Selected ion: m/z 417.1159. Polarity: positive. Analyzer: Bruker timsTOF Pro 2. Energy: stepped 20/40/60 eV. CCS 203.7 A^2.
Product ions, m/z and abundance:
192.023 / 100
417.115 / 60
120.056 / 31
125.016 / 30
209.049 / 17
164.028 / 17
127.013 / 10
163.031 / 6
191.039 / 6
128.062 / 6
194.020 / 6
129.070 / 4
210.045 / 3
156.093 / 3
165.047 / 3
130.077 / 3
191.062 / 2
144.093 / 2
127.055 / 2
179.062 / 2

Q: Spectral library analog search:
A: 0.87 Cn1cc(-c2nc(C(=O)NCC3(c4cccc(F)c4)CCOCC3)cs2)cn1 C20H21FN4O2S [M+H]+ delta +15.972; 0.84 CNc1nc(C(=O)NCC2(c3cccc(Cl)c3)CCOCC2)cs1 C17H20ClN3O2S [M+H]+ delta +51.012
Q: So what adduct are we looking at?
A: [M+H]+
Q: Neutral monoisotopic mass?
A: 416.1074
Q: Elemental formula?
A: C20H21ClN4O2S
Q: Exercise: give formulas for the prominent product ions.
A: 209.049 C8H9N4OS+; 192.023 C8H6N3OS+; 164.028 C7H6N3S+; 163.031 C10H8Cl+; 125.016 C7H6Cl+
Q: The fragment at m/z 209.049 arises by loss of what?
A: C12H13ClO
Q: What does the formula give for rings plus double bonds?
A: 12
Q: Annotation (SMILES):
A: Cn1cc(-c2nc(C(=O)NCC3(c4ccc(Cl)cc4)CCOCC3)cs2)cn1
Q: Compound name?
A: N-{[4-(4-chlorophenyl)oxan-4-yl]methyl}-2-(1-methyl-1H-pyrazol-4-yl)-1,3-thiazole-4-carboxamide
